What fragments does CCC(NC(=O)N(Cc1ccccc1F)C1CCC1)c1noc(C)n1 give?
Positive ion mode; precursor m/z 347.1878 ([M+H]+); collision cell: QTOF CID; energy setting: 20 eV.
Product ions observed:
	109.046  100 (C7H6F+)
	180.119  19 (C11H15FN+)
	206.098  24 (C12H13FNO+)
	347.188  6 (C18H24FN4O2+)
Ion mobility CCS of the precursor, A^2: 178.6
